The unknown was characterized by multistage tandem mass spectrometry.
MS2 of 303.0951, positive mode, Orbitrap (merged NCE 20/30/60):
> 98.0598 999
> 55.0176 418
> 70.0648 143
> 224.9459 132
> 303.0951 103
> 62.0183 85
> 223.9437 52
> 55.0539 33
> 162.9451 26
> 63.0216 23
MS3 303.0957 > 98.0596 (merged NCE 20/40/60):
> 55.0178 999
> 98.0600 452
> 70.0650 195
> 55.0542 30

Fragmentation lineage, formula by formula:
C13H14F3N2O3+ -(C8H6F3NO2)-> C5H8NO+
Question: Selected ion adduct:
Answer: [M+H]+
Question: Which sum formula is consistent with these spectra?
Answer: C13H13F3N2O3
Question: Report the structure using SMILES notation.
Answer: O=C1CCCC(C(=O)Nc2ccc(OC(F)F)c(F)c2)N1
